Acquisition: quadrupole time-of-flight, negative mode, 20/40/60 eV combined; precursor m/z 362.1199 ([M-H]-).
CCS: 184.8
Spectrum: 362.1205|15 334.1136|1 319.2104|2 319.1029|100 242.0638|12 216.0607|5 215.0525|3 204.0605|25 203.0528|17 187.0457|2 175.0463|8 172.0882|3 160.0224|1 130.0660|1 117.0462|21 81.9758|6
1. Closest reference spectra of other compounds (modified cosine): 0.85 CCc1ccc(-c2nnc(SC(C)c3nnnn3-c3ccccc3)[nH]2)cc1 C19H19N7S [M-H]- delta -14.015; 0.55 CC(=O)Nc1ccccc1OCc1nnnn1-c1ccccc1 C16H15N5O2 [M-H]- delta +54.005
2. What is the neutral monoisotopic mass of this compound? 363.1266
3. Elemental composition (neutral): C18H17N7S
4. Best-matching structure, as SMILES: c1ccccc1-n1nnnc1CSc1n[nH]c(-c2ccc(CC)cc2)n1
5. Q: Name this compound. 5-({[5-(4-ethylphenyl)-1H-1,2,4-triazol-3-yl]sulfanyl}methyl)-1-phenyl-1H-1,2,3,4-tetrazole
